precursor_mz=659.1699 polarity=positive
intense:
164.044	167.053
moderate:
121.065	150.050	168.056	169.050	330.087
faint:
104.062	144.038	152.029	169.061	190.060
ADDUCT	[2M+H]+
NEUTRAL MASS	329.0810
FORMULA	C14H14F3N3OS
FRAGMENTS	167.053 C9H11OS+
GROUPS	benzene ring; pyrimidine; trifluoromethyl
SMILES	CC(Nc1nccc(C(F)(F)F)n1)c1ccc(S(C)=O)cc1
NAME	N-[1-(4-methanesulfinylphenyl)ethyl]-4-(trifluoromethyl)pyrimidin-2-amine
INSTRUMENT	Bruker timsTOF Pro 2
COLLISION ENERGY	60 eV
CCS	230.3
